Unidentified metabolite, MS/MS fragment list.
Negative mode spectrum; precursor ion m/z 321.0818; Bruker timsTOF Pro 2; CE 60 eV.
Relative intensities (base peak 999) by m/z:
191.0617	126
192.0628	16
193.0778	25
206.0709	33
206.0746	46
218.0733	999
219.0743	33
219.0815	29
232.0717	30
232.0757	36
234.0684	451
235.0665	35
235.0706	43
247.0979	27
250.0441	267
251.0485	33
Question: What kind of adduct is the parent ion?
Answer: [M-H]-
Question: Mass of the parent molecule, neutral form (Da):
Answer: 322.0888
Question: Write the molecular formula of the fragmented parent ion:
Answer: C17H13N4OS-
Question: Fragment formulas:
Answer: 250.0441 C14H8N3S-, 218.0733 C14H8N3-
Question: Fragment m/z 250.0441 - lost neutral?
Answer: C3H5NO
Question: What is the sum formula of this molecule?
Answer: C17H14N4OS
Question: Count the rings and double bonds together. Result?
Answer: 13
Question: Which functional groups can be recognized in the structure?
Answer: amide; thioether; benzene ring; imidazole; pyrimidine
Question: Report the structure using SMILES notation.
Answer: CNC(=O)CSc1nc2ccccc2c2nc3ccccc3n12
